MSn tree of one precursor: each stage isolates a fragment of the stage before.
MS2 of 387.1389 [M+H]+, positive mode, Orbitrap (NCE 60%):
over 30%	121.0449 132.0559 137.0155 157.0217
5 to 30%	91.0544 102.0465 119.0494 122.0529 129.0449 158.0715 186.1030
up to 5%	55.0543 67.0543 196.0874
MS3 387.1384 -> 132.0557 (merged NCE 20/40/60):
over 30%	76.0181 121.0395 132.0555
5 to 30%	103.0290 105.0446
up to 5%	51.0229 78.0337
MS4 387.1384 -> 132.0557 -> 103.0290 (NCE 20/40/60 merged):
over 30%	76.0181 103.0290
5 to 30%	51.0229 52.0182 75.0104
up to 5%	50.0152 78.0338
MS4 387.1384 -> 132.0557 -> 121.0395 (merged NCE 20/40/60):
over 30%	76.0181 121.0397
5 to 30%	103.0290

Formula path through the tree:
C20H21ClFN4O+ -(C13H15ClFNO)-> C7H6N3+ -(CH3N)-> C6H3N2+
1. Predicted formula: C20H20ClFN4O
2. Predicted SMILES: CC(NC(=O)C1CCN(c2ccc(C#N)cn2)CC1)c1ccc(Cl)c(F)c1
